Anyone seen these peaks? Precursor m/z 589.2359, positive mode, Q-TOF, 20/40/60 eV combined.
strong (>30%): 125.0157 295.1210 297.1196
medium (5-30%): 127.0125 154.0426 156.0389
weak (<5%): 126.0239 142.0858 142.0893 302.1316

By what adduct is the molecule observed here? [2M+H]+
Which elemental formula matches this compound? C15H19ClN2O2
Determine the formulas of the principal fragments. 295.1210 C15H20ClN2O2+, 154.0426 C8H9ClN+, 125.0157 C7H6Cl+
Are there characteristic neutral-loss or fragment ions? 125.0157 = chlorobenzyl
Write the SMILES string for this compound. CC(C)NC(=O)C1CC(=O)N(Cc2ccccc2Cl)C1
